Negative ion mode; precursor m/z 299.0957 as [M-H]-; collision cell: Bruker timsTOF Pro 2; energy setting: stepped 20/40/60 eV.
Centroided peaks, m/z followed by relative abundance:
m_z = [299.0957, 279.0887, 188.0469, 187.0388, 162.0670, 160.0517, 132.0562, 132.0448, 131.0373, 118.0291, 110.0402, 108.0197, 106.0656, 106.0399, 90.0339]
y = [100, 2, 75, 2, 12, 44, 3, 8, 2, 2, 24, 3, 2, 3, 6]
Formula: C15H13FN4O2
Groups: amide, benzene ring, pyrazole, pyrimidine, aryl fluoride
Smiles: Cc1[nH]c2ccnn2c(=O)c1CC(=O)Nc1ccccc1F
